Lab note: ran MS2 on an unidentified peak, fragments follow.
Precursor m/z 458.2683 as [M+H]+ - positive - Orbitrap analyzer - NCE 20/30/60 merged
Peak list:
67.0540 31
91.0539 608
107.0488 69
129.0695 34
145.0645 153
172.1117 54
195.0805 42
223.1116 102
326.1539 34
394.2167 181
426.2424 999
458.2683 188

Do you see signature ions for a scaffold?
91.0539 = benzyl/tropylium
Molecular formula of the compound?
C30H35NO3
Structural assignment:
COC(OC)C1CCN(c2ccc(C3c4ccc(O)cc4CCC3c3ccccc3)cc2)CC1
